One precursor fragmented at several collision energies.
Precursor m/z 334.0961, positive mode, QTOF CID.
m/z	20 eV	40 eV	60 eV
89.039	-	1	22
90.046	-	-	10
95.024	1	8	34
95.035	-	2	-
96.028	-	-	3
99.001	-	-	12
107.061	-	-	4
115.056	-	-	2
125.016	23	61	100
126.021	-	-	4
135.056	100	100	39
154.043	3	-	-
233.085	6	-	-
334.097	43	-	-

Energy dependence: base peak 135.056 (C7H7N2O+) at low CE -> 125.016 (C7H6Cl+) at high CE.
- What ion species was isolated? [M+H]+
- Main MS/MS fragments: 135.056 C7H7N2O+; 125.016 C7H6Cl+; 95.024 C4H3N2O+; 89.039 C7H5+
- What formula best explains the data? C16H16ClN3O3
- Output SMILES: O=C(O)CN(Cc1ccc(Cl)cc1)C(=O)c1cnn(C2CC2)c1
- Record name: 2-{N-[(4-chlorophenyl)methyl]-1-(1-cyclopropyl-1H-pyrazol-4-yl)formamido}acetic acid
